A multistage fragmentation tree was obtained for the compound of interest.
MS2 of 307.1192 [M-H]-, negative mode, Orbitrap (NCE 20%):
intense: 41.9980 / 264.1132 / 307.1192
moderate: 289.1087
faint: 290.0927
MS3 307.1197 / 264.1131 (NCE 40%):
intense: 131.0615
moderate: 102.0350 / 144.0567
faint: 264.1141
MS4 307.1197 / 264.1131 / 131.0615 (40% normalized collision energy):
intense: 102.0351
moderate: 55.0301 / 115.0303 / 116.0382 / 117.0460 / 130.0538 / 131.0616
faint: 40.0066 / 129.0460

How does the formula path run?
C17H15N4O2-, minus CHNO gives C16H14N3O-, minus C8H7NO gives C8H7N2-
{"formula": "C17H16N4O2", "smiles": "NC(=O)Cn1c(CNC(=O)c2ccccc2)nc2ccccc21"}
